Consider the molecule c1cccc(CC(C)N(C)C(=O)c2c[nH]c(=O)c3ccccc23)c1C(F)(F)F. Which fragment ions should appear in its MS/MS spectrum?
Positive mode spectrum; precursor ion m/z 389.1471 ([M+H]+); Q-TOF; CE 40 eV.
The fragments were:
    172.0398 100
    159.0420 24
    178.1032 24
    203.0819 18
    146.0603 15
    147.0612 15
    389.1476 6
